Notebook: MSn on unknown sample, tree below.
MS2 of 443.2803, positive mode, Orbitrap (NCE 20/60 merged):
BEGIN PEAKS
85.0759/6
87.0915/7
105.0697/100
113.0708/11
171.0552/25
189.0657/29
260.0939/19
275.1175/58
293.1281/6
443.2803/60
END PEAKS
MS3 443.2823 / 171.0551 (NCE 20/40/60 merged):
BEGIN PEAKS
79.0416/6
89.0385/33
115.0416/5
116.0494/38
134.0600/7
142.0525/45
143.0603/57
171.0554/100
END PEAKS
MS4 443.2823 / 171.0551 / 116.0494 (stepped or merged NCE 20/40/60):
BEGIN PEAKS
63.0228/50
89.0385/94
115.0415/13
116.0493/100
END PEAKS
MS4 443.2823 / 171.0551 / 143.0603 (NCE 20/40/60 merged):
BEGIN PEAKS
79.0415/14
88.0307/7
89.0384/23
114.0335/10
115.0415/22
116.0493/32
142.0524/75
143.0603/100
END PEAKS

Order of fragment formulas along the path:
C28H35N4O+, minus C18H28N2 gives C10H7N2O+, minus C2HNO gives C8H6N+
C28H35N4O+, minus C18H28N2 gives C10H7N2O+, minus CO gives C9H7N2+
Question: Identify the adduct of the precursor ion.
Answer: [M+H]+
Question: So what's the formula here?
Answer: C28H34N4O
Question: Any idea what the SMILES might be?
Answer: Cc1ccc(Cn2cc(-c3ccncc3)cc2C(=O)N2CCN(C3CCCCC3)CC2)cc1
Question: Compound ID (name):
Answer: 1-CYCLOHEXYL-4-{1-[(4-METHYLPHENYL)METHYL]-4-(PYRIDIN-4-YL)-1H-PYRROLE-2-CARBONYL}PIPERAZINE
